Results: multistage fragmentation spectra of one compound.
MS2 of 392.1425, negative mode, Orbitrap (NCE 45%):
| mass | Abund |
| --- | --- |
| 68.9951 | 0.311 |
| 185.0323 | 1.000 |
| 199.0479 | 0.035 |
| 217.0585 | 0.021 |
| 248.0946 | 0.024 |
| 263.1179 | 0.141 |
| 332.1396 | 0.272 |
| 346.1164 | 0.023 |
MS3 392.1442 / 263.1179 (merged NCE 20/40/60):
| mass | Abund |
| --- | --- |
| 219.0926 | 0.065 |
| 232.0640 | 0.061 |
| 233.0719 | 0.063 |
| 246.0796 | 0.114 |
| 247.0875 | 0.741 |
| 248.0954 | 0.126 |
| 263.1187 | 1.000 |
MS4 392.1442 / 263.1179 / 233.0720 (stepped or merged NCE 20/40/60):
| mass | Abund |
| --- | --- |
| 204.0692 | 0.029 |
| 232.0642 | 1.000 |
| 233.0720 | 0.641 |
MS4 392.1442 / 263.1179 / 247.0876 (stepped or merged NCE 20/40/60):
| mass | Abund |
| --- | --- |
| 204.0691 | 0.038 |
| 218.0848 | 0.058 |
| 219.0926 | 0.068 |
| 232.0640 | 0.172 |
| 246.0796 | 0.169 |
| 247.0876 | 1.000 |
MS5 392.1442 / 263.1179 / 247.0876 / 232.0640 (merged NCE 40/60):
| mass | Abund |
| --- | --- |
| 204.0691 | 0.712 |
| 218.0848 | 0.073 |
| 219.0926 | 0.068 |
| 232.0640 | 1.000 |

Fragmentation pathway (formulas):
C22H22N3O2S-, minus C5H7NOS gives C17H15N2O-, minus C2H6 gives C15H9N2O-
C22H22N3O2S-, minus C5H7NOS gives C17H15N2O-, minus CH4 gives C16H11N2O-, minus CH3 gives C15H8N2O-
Q: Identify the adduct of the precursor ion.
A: [M-H]-
Q: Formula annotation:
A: C22H23N3O2S
Q: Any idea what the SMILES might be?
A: O=C(c1cc(Nc2cccc(OC)c2)c2cc(C)ccc2n1)N1CCSCC1
Q: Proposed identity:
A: N-(3-METHOXYPHENYL)-6-METHYL-2-(THIOMORPHOLINE-4-CARBONYL)QUINOLIN-4-AMINE
